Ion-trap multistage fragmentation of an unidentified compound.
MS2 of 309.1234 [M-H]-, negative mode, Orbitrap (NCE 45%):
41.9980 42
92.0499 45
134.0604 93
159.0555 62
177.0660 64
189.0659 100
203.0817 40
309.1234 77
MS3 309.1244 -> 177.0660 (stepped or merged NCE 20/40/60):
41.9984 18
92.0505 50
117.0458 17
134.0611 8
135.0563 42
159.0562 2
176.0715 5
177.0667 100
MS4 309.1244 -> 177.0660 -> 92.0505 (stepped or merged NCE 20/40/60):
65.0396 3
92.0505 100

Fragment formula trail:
C18H17N2O3- -(C9H8O)-> C9H9N2O2- -(C3H3NO2)-> C6H6N-
formula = C18H18N2O3
smiles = CC(=O)Nc1ccc(C(=O)NCC2COc3ccccc32)cc1
